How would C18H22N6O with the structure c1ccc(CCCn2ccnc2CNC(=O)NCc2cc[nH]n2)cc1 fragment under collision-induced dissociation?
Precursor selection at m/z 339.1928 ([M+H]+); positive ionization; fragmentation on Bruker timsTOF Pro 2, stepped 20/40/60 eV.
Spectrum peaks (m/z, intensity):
strong (>30%): 199.124 [C13H15N2+] 242.129 [C14H16N3O+] 216.150 [C13H18N3+] 91.055 [C7H7+]
medium (5-30%): 81.045 [C4H5N2+] 339.193 [C18H23N6O+] 171.092 95.061 [C5H7N2+] 169.077 170.085
weak (<5%): 130.066 131.086 103.055 [C8H7+] 144.080
